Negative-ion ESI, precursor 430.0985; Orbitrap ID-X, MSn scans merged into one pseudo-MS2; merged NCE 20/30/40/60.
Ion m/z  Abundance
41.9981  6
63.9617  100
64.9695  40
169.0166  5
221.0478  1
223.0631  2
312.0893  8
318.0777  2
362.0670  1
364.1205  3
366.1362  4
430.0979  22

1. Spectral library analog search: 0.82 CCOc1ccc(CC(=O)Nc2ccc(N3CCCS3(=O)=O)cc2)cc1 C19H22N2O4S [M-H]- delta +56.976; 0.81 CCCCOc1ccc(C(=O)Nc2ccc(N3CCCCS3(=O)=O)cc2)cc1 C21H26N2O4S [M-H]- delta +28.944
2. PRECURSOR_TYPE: [M-H]-
3. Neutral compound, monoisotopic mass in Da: 431.1070
4. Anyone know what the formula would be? C21H22ClN3O3S
5. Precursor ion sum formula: C21H21ClN3O3S-
6. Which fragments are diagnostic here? 41.9981 = cyanate
7. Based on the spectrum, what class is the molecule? Sulfanilides
8. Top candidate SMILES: O=C(NCCc1c[nH]c2ccccc12)c1ccc(Cl)c(N2CCCCS2(=O)=O)c1
